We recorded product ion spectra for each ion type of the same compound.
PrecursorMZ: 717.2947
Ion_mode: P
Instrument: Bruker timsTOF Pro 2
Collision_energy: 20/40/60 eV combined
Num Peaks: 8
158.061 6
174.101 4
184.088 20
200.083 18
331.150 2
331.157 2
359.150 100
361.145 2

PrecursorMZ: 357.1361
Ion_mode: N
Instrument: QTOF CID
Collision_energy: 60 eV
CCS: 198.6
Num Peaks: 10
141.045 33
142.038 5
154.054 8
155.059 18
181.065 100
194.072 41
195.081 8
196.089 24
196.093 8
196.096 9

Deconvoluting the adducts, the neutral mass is 358.1437 from 717.2947 as [2M+H]+; 358.1434 from 357.1361 as [M-H]-.
formula: C21H18N4O2
fragments: from the [2M+H]+ precursor, 359.150 C21H19N4O2+, 200.083 C11H10N3O+, 184.088 C11H10N3+, 174.101 C10H12N3+, 158.061 C10H8NO+
smiles: Cc1ccc(-c2cc(C(=O)Nc3cccc(-c4nccn4C)c3)on2)cc1
